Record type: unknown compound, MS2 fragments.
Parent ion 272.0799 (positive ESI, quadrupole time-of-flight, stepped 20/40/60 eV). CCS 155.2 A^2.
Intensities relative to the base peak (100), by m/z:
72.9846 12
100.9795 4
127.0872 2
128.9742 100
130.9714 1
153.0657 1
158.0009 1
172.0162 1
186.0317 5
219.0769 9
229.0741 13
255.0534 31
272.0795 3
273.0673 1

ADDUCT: [M+H]+
FORMULA: C11H14ClN3O3
SMILES: C1CN(C(N)=O)CCCN1C(=O)c1ccc(Cl)o1
NAME: 4-(5-chlorofuran-2-carbonyl)-1,4-diazepane-1-carboxamide
